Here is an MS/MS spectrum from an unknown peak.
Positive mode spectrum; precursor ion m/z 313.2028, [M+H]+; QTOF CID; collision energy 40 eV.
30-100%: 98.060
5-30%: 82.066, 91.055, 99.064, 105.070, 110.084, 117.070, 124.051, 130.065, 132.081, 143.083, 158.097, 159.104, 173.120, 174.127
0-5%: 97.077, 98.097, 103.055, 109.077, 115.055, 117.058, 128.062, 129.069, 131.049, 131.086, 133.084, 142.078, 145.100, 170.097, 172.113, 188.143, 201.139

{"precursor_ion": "C18H25N4O+", "diagnostic_ions": "91.055 = benzyl/tropylium", "formula": "C18H24N4O", "groups": "amide, benzene ring, piperidine", "smiles": "Cc1c(C(=O)N2CCC(C)(C)C(c3ccccc3)C2)nnn1C"}
